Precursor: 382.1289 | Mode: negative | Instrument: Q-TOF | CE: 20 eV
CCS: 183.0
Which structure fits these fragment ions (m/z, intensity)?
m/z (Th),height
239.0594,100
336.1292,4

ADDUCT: [M+HCOO]-
NEUTRAL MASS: 337.1306
FORMULA: C15H20ClN5O2
RDBE: 8
NAME: 1-(4-chloro-1-methyl-1H-pyrrole-2-carbonyl)-3-[(4-methyl-4H-1,2,4-triazol-3-yl)methyl]piperidin-3-ol
SMILES: Cn1cc(Cl)cc1C(=O)N1CCCC(O)(Cc2nncn2C)C1
